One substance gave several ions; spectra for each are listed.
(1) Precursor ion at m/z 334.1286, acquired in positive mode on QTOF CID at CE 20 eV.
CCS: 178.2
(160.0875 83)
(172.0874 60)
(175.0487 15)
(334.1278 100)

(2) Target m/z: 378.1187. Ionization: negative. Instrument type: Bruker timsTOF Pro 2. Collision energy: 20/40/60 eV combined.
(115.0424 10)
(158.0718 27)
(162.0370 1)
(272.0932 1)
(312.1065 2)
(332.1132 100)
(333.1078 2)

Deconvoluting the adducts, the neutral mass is 333.1213 from 334.1286 as [M+H]+, 333.1205 from 378.1187 as [M+HCOO]-.
Elemental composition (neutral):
C16H14F3N5
Annotate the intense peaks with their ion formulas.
from the [M+HCOO]- precursor, 332.1132 C16H13F3N5-, 158.0718 C9H8N3-
What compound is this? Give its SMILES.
Cn1cc(CNc2cc(C(F)(F)F)ccn2)c(-c2ccncc2)n1
Chemical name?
N-{[1-methyl-3-(pyridin-4-yl)-1H-pyrazol-4-yl]methyl}-4-(trifluoromethyl)pyridin-2-amine
